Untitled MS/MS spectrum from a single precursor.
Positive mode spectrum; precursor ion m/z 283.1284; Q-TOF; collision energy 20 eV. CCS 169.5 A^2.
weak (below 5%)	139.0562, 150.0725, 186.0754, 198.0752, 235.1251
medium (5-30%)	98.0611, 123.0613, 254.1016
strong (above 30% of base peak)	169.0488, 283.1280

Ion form [M+H]+; neutral M computed as 283.1284 - 1.0073 = 282.1211.
formula_candidates=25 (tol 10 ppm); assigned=C14H19FN2OS; error=+3.2 ppm; rdbe=6
Peak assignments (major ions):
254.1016 C13H17FNOS+, loss of CH3N
198.0752 C10H13FNS+, loss of C4H7NO
169.0488 C9H10FS+, loss of C5H10N2O
123.0613 C8H8F+, loss of C6H12N2OS
98.0611 C5H8NO+, loss of C9H12FNS
Explained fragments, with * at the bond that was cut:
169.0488 *Cc1ccc(F)cc1CSC
123.0613 *Cc1ccc(F)cc1C*
98.0611 *C(=O)C1CCNC1
This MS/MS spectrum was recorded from CSCc1cc(F)ccc1CNC(=O)C1CCNC1, which has the formula C14H19FN2OS.
